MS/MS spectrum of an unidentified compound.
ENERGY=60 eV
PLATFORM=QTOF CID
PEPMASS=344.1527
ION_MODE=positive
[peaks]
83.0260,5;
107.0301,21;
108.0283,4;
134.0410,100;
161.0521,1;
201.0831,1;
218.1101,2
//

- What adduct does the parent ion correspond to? [M+H]+
- Molecular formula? C17H18FN5O2
- Annotation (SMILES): CC(=O)NC1(c2nc(C)no2)CCN(Cc2cc(C#N)ccc2F)C1
